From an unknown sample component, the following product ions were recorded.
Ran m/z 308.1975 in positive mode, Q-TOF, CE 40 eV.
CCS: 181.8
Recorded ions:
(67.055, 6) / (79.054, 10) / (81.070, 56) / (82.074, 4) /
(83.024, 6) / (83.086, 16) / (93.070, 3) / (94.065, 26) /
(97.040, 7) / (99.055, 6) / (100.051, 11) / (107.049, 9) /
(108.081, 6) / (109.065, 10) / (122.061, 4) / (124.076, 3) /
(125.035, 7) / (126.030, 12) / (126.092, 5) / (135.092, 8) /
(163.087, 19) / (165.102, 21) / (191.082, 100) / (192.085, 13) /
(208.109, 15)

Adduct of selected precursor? [M+H]+. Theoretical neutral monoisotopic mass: 307.1896. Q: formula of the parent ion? C16H26N3O3+. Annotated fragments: 191.082 C10H11N2O2+; 94.065 C6H8N+; 81.070 C6H9+. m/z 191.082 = C10H11N2O2+. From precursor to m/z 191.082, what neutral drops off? C6H15NO. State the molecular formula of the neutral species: C16H25N3O3. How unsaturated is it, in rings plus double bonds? 6. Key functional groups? amide, alcohol. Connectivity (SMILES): O=C(Cc1noc(CC2(O)CCCC2)n1)NC1CCCCC1.
